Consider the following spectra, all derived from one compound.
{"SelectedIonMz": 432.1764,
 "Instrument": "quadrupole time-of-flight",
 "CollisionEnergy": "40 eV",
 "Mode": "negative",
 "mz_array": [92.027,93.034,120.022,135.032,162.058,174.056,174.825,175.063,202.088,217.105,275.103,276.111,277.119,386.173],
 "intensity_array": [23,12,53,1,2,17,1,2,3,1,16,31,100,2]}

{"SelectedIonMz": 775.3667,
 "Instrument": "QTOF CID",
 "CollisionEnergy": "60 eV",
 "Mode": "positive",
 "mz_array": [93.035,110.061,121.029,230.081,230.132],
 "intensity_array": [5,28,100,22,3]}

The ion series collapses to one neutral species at 387.1782 from 432.1764 as [M+HCOO]-, 387.1797 from 775.3667 as [2M+H]+.
{"formula": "C20H25N3O5", "fragments": "from the [2M+H]+ precursor, 230.081 C13H12NO3+; 121.029 C7H5O2+; 110.061 C6H8NO+; 93.035 C6H5O+", "smiles": "COC(=O)N1CCC(NC(=O)c2ccc(OCc3c(C)noc3C)cc2)CC1"}
